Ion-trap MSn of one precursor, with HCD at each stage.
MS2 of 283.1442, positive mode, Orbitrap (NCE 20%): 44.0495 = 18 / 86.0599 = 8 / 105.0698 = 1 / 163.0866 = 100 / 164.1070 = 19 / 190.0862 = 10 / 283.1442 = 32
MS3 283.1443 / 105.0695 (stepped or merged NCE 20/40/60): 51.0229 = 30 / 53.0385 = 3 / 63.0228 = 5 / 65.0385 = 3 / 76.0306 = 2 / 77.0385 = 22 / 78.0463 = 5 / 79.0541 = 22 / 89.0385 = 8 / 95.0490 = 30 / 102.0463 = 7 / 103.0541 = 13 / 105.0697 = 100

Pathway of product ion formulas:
C17H19N2O2+, minus C9H10N2O2 gives C8H9+
What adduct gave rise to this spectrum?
[M+H]+
Which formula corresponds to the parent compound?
C17H18N2O2
Which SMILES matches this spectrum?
O=C(Nc1ccccc1)N1CCOCC1c1ccccc1
